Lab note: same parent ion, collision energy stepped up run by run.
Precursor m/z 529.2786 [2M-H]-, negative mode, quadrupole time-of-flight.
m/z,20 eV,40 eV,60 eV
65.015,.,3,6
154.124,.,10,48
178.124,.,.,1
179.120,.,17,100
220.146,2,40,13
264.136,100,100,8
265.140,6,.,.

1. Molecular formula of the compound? C13H19N3O3
2. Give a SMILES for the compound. CC1(C(=O)Nc2cc(C(=O)O)[nH]n2)CCCCCC1
